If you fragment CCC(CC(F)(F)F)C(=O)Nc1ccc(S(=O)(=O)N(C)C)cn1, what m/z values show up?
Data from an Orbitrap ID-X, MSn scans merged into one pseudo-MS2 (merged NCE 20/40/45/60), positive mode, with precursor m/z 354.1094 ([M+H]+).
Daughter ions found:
m/e, rel_int, Annotation
85.045, 0.34, C5H6F+
94.052, 0.64, C5H6N2+
95.060, 0.22, C5H7N2+
96.044, 0.20, C5H6NO+
111.055, 0.27, 
159.022, 0.19, C5H7N2O2S+
202.064, 1.00, C7H12N3O2S+
354.109, 0.42, C13H19F3N3O3S+
